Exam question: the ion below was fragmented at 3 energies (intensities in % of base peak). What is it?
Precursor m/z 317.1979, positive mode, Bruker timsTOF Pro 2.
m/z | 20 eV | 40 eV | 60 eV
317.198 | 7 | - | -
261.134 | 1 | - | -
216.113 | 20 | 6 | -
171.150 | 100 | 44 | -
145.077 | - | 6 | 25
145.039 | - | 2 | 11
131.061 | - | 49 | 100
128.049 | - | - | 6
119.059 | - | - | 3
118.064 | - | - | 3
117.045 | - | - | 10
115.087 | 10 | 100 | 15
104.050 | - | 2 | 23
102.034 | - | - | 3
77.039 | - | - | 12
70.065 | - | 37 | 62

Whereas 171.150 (C9H19N2O+) is the most intense fragment under gentle conditions, 131.061 (C8H7N2+) prevails under harsh ones.
ADDUCT	[M+H]+
FRAGMENTS	216.113 C12H14N3O+; 171.150 C9H19N2O+; 145.077 C9H9N2+; 145.039 C8H5N2O+; 131.061 C8H7N2+; 117.045 C7H5N2+; 115.087 C5H11N2O+; 104.050 C7H6N+
FORMULA	C17H24N4O2
NAME	2-{[(tert-butylcarbamoyl)methyl](methyl)amino}-N-(2-cyanophenyl)propanamide
SMILES	CC(C(=O)Nc1ccccc1C#N)N(C)CC(=O)NC(C)(C)C
